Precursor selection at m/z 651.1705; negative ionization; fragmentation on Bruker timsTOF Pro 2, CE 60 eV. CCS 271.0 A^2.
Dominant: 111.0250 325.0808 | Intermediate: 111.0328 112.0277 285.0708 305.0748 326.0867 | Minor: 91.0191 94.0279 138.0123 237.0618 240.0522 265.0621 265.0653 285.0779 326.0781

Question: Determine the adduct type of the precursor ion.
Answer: [2M-H]-
Question: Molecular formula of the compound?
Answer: C15H13F3N2O3
Question: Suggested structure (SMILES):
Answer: O=C(NCc1cccc(OCC(F)F)n1)c1ccc(O)cc1F
